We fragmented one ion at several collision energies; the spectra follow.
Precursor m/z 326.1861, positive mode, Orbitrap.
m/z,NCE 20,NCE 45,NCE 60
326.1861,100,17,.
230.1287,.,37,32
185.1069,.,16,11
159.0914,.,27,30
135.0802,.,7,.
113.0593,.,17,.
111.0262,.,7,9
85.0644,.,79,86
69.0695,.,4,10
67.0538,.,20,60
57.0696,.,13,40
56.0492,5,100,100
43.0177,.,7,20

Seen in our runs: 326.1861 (C19H24N3O2+) tops the low-energy scan, 56.0492 (C3H6N+) tops the high-energy scan.
adduct	[M+H]+
fragments	230.1287 C13H16N3O+, 185.1069 C12H13N2+, 159.0914 C10H11N2+, 113.0593 C6H9O2+, 85.0644 C5H9O+, 67.0538 C5H7+, 57.0696 C4H9+, 56.0492 C3H6N+
formula	C19H23N3O2
smiles	O=C(C1CCOCC1)N1CC(n2c(C3CC3)nc3ccccc32)C1
